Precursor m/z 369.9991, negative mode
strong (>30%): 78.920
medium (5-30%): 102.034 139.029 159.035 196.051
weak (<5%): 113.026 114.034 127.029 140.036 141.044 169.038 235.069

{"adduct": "[M-H]-", "formula": "C17H11BrFN3O", "smiles": "N#Cc1ccc(-c2cnc(CNc3ccc(F)c(Br)c3)o2)cc1", "instrument": "Bruker timsTOF Pro 2", "collision_energy": "60 eV", "ccs": "181.4"}
